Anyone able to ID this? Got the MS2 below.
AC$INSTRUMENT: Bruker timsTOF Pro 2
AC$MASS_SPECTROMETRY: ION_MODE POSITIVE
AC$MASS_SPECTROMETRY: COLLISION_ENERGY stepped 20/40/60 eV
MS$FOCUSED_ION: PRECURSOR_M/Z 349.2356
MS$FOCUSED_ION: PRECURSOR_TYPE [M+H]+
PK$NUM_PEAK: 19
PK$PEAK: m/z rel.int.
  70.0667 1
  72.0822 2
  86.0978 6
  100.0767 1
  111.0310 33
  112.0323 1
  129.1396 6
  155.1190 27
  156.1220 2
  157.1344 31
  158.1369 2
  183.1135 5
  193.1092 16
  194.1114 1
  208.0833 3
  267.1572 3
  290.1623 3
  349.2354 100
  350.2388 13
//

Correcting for [M+H]+, the parent compound comes out at 349.2356 - 1.0073 = 348.2283 Da.
Formula: C17H28N6O2, +2.7 ppm, RDBE 7 (one of 23 candidates at 10 ppm).
Subformula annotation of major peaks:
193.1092 C9H13N4O+, loss of C8H16N2O
183.1135 C9H15N2O2+, loss of C8H14N4
157.1344 C8H17N2O+, loss of C9H12N4O
155.1190 C8H15N2O+, loss of C9H14N4O
129.1396 C7H17N2+, loss of C10H12N4O2
111.0310 C3H3N4O+, loss of C14H26N2O
86.0978 C5H12N+, loss of C12H17N5O2
Substructure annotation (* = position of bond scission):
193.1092 *C(=O)Nc1ncn(C2CCCCC2)n1
183.1135 *C(=O)N1CCCN(CCC)C(=O)C1
157.1344 *N1CCCN(CCC)C(=O)C1
155.1190 *N1CCCN(CCC)C(=O)C1
Conclusion: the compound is CCCN1CCCN(C(=O)Nc2ncn(C3CCCCC3)n2)CC1=O, formula C17H28N6O2.
